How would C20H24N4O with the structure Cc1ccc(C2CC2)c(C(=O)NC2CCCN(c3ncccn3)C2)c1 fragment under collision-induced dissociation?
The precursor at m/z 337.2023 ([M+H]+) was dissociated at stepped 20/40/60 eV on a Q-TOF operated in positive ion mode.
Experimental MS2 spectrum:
MAJOR, >30%:
162.103 [C9H12N3+]; 131.086 [C10H11+]
MODERATE, 5-30%:
159.081 [C11H11O+]; 337.202 [C20H25N4O+]; 134.072 [C7H8N3+]; 91.055 [C7H7+]; 108.056 [C5H6N3+]; 116.062 [C9H8+]; 115.055 [C9H7+]; 129.070 [C10H9+]
MINOR, <5%:
79.030 [C4H3N2+]
Collision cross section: 181.6
